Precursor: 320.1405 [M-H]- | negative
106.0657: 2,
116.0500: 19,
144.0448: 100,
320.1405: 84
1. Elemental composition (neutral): C19H19N3O2
2. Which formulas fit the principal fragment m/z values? 144.0448 C9H6NO-, 116.0500 C8H6N-
3. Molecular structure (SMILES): CN(CCNC(=O)c1cc(=O)[nH]c2ccccc12)c1ccccc1
4. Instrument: Orbitrap ID-X
5. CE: merged NCE 20/45/60
